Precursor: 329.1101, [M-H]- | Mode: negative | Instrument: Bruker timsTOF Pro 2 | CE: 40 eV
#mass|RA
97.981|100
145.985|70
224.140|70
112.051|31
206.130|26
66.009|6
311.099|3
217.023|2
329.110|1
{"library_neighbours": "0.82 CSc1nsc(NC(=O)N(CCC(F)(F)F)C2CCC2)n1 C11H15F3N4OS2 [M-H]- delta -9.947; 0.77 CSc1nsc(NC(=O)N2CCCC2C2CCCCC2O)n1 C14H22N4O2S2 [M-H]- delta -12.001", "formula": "C13H22N4O2S2", "neutral_losses": "H2O (water) to 311.099", "groups": "alcohol; urea; thioether", "smiles": "CSc1nsc(NC(=O)N(C)CC2(O)CCCCCC2)n1"}
